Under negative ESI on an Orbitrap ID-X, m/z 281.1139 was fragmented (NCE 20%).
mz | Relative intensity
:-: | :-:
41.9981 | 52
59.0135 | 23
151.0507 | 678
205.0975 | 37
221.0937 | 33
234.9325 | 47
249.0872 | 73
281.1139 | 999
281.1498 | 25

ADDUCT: [M-H]-
CANDIDATE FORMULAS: C13H18N2O5 (-1.4 ppm), C12H24FO2PS (-2.4 ppm), C13H24ClFOS (-3.1 ppm); 11 CHNOPSFCl formulas within 5 ppm
FORMULA: C13H18N2O5
FRAGMENTS: 249.0872 C12H13N2O4-, 151.0507 C7H7N2O2-, 41.9981 CNO-
DIAGNOSTIC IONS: 59.0135 = acetate or sugar cross-ring ion, 41.9981 = cyanate
SMILES: COCC(C)(CC(=O)O)NC(=O)c1ccc(=O)n(C)c1
